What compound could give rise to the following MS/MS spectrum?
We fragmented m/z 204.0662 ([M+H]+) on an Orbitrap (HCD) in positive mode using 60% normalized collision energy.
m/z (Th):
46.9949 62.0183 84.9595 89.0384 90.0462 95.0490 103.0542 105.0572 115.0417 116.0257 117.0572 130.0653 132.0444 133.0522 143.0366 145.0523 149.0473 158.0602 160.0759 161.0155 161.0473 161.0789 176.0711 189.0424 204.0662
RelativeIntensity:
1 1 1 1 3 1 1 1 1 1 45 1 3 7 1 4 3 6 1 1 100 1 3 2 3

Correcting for [M+H]+, the parent compound comes out at 204.0662 - 1.0073 = 203.0589 Da.
Tolerance 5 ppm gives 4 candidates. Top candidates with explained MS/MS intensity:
C8H10FNO4 -2.3 ppm, 2%
C11H9NO3 +3.4 ppm, 98%
C9H11F2NS +4.4 ppm, 29%
Alternative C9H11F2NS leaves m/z 161.0473 unexplained; C11H9NO3 annotates it as C9H7NO2+.
On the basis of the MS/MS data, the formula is C11H9NO3 (+3.4 ppm; 8 rings and double bonds).
Fragment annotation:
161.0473 C9H7NO2+, loss of C2H3O
158.0602 C10H8NO+, loss of formic acid (or H2O + CO) (CH2O2)
145.0523 C9H7NO+, loss of C2H3O2
117.0572 C8H7N+, loss of C3H3O3
Fragment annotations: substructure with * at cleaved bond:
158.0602 *c1ccnc2ccc(OC)cc12
145.0523 *Oc1ccc2nccc(*)c2c1
What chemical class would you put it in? Quinoline carboxylic acids
What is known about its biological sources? Abutilon theophrasti
Hit: Quininic acid, C11H9NO3, COc1ccc2nccc(C(=O)O)c2c1
